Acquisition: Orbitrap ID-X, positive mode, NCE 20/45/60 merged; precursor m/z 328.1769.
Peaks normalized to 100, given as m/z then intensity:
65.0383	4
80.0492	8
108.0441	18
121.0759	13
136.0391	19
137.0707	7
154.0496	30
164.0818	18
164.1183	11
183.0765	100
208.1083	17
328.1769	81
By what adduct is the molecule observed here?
[M+H]+
Which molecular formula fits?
C17H21N5O2
Structure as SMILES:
c1(C)nn(C)c(=O)c(C(=O)N2CCN(c3ccccn3)CC2)c1C
